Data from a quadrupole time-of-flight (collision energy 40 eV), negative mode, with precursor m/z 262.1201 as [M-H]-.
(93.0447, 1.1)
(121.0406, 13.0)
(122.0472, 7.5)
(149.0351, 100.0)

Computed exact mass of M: 263.1270. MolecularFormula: C13H17N3O3. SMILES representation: COc1ccc(NC(=O)C2CCCC(=O)N2)c(C)n1. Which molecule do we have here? (2R)-N-(6-methoxy-2-methylpyridin-3-yl)-6-oxopiperidine-2-carboxamide.
